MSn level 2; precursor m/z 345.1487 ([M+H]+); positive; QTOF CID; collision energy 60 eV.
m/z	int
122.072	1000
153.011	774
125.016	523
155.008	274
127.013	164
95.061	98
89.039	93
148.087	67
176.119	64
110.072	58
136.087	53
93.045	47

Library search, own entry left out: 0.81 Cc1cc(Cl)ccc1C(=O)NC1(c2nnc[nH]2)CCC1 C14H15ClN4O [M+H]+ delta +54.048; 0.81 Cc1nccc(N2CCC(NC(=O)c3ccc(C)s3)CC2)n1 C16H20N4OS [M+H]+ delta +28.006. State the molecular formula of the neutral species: C18H21ClN4O. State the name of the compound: 2-chloro-3-methyl-N-[1-(6-methylpyrimidin-4-yl)piperidin-4-yl]benzamide. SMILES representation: Cc1cc(N2CCC(NC(=O)c3cccc(C)c3Cl)CC2)ncn1.
